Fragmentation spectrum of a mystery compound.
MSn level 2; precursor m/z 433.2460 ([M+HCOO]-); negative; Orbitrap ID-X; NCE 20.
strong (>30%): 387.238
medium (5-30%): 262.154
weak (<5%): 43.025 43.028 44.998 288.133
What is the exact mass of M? 388.2474
Formula: C21H32N4O3
Rings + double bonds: 8
Elucidated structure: CC(C)(C)C(=O)Nc1ccc(C(=O)NCCNC(=O)NC2CCCCC2)cc1
Name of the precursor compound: N-(2-(3-cyclohexylureido)ethyl)-4-pivalamidobenzamide
